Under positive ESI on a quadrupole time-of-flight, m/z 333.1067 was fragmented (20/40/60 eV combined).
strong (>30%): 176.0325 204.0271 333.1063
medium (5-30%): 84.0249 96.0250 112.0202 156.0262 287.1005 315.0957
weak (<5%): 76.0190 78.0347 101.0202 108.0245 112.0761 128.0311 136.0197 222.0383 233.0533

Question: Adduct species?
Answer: [M+H]+
Question: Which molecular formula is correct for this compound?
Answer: C14H15F3N2O4
Question: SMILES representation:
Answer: O=C(O)C1CCN(C(=O)c2ncccc2OCC(F)(F)F)CC1
